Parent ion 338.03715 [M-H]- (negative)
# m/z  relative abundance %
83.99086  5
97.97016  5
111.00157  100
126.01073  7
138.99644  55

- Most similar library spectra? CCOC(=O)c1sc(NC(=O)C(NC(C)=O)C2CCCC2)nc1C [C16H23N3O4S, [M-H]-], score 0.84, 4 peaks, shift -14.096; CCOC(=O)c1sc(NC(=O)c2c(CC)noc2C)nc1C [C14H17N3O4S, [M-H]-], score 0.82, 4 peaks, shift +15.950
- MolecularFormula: C14H14ClN3O3S
- What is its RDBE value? 9
- SMILES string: CCOC(=O)c1sc(NC(=O)Nc2cccc(Cl)c2)nc1C
- Which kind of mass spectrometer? Orbitrap ID-X
- Which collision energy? 60% (normalized)
